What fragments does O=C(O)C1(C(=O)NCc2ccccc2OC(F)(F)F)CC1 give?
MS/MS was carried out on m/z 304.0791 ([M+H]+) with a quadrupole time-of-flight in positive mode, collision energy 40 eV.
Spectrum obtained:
m/z (Th) | relative abundance
83.029 | 6
95.013 | 3
109.045 | 100
113.023 | 3
175.037 | 23
189.017 | 4
